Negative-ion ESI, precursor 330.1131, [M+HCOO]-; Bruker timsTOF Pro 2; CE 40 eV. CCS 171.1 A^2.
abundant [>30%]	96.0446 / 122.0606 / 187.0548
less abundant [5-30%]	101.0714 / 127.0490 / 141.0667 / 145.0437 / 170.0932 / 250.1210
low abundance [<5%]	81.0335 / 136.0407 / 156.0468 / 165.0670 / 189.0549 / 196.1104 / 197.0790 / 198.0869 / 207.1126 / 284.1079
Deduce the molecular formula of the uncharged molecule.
C12H19N3O3S
Sum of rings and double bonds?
5
Propose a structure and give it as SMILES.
CC(=O)NCCNC(=O)C1CSC2(C)CCC(=O)N12
